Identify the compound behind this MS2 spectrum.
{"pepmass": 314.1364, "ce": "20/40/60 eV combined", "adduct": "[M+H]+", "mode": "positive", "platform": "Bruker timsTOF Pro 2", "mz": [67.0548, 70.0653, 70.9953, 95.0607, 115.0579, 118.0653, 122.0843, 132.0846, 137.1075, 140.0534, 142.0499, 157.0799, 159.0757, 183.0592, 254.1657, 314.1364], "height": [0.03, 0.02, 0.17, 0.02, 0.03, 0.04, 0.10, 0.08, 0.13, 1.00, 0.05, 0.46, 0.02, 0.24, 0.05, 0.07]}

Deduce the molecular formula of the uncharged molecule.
C14H23N3OS2
Deduced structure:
CSC1CCC(NC(=O)NCc2csc(C(C)C)n2)C1
